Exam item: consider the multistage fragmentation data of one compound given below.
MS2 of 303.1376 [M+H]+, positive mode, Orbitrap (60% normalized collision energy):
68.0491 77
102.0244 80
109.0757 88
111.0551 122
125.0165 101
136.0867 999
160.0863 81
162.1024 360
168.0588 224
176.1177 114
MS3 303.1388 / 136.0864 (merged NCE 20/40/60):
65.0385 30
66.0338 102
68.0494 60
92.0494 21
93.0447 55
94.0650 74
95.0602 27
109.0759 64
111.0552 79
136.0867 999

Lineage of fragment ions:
C14H19N6S+, minus C7H9N3S gives C7H10N3+
Question: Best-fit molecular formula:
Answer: C14H18N6S
Question: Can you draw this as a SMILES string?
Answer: c1cc(C)nc(N2CCN(c3nnc(C4CC4)s3)CC2)n1
